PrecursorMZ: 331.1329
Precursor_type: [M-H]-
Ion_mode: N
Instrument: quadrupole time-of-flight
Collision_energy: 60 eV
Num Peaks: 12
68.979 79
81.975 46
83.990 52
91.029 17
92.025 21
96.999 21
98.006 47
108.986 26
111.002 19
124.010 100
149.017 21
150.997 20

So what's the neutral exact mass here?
332.1419
Which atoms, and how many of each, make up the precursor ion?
C15H19N6OS-
Label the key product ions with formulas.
124.010 C5H4N2S-; 83.990 C3H2NS-; 68.979 C3HS-
Propose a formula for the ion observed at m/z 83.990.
C3H2NS-
What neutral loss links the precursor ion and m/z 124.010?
C10H15N4O
Which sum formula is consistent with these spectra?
C15H20N6OS
RDBE:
9
What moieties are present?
amide; thiazole
Any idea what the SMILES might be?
CC(C)=CC1C(C(=O)NCc2nc(-c3nn[nH]n3)cs2)C1(C)C
